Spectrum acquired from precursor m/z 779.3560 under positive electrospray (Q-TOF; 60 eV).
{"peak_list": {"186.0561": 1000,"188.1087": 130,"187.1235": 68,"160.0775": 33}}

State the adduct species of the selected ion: [2M+H]+. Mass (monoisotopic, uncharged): 389.1739. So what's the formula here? C23H23N3O3. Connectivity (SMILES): Cn1cc(C(=O)NC(CN2CCCC2=O)c2ccccc2)c2ccccc2c1=O.
